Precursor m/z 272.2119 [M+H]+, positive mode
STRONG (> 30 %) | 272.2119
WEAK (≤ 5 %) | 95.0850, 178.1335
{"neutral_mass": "271.2048", "formula": "C17H25N3", "smiles": "Nc1ccc(N2CCN(C3CC4CCC3C4)CC2)cc1", "instrument": "Orbitrap ID-X", "collision_energy": "NCE 20"}
